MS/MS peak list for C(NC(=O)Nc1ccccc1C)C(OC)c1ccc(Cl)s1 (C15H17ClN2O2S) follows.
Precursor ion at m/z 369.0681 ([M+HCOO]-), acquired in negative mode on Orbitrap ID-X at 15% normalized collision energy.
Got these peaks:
ABUNDANT, 30-100%: 44.998	323.063 | LESS ABUNDANT, 5-30%: 157.984	106.066	291.037	41.998	149.072 | LOW ABUNDANCE, 0-5%: 287.087
